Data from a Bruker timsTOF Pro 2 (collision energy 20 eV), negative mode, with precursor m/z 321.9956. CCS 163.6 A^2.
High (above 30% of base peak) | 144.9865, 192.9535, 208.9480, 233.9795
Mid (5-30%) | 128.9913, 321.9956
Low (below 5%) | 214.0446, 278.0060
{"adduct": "[M-H]-", "formula": "C11H11ClFNO5S", "smiles": "O=C(O)C1COCCN1S(=O)(=O)c1ccc(F)c(Cl)c1"}
